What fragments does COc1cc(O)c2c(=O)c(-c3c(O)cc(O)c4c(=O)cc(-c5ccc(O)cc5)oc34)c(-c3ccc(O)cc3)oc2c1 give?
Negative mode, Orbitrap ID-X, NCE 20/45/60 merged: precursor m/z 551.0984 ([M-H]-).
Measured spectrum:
65.0030 25
89.0030 8
93.0344 100 C6H5O-
97.0293 19
117.0343 22
149.9957 8
165.0192 74
265.0493 13 C16H9O4-
267.0284 21 C15H7O5-
385.0697 79 C23H13O6-
457.0545 12 C25H13O9-
551.0972 29 C31H19O10-
